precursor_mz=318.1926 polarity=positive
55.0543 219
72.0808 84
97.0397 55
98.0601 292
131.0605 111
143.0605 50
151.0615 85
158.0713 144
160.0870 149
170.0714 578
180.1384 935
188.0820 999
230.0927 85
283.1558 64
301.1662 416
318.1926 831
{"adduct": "[M+H]+", "candidate_formulas": "C8H25ClFN9O (-0.4 ppm), C16H23N5O2 (+0.5 ppm), C13H27ClF3N3 (+2.4 ppm); 10 CHNOPSFCl formulas within 5 ppm", "formula": "C16H23N5O2", "fragments": "301.1662 C16H21N4O2+, 188.0820 C10H10N3O+, 180.1384 C11H18NO+, 170.0714 C10H8N3+, 160.0870 C9H10N3+, 158.0713 C9H8N3+, 98.0601 C5H8NO+, 55.0543 C4H7+", "smiles": "c1(C(N)=O)nccnc1N1CCC(CC(=O)N2CCCC2)CC1", "instrument": "Orbitrap ID-X", "collision_energy": "stepped or merged NCE 20/30/60"}
